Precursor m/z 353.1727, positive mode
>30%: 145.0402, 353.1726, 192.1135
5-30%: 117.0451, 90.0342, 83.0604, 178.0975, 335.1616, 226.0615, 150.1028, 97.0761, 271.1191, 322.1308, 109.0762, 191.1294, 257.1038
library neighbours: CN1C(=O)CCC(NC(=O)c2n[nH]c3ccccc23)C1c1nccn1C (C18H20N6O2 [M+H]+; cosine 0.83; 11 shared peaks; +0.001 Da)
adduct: [M+H]+
formula: C18H20N6O2
fragments: 335.1616 C18H19N6O+; 226.0615 C12H8N3O2+; 192.1135 C10H14N3O+; 178.0975 C9H12N3O+; 145.0402 C8H5N2O+; 117.0451 C7H5N2+; 90.0342 C6H4N+; 83.0604 C4H7N2+
rdbe: 12
groups: amide, lactam, benzene ring, imidazole, pyrazole
smiles: CN1C(=O)CCC(NC(=O)c2cccc3cn[nH]c23)C1c1nccn1C
instrument: Bruker timsTOF Pro 2
collision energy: 20/40/60 eV combined
ccs: 184.2
